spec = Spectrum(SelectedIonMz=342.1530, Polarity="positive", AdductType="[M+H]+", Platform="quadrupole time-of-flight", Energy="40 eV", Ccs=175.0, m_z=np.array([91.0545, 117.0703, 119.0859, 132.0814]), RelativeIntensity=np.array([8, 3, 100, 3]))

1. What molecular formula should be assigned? C20H23NO2S
2. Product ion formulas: 119.0859 C9H11+; 117.0703 C9H9+; 91.0545 C7H7+
3. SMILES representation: N1(C(=O)CS(=O)Cc2cc(C)ccc2C)CCc2ccccc2C1
